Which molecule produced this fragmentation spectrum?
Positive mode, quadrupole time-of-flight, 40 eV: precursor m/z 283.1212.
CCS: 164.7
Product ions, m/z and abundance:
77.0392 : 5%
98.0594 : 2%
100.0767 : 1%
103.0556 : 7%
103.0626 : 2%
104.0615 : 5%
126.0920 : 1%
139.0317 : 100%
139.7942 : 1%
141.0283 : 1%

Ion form [M+H]+; neutral M computed as 283.1212 - 1.0073 = 282.1139.
Taking C14H19ClN2O2 from the 27 candidates at 10 ppm (+1.5 ppm error, RDBE 6).
Explaining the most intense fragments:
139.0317 C8H8Cl+, loss of C6H12N2O2
104.0615 C8H8+, loss of C6H12ClN2O2
103.0556 C8H7+, loss of C6H13ClN2O2
77.0392 C6H5+, loss of C8H15ClN2O2; phenyl
Final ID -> COC1CC(C(N)=O)N(Cc2ccc(C)c(Cl)c2)C1 | C14H19ClN2O2
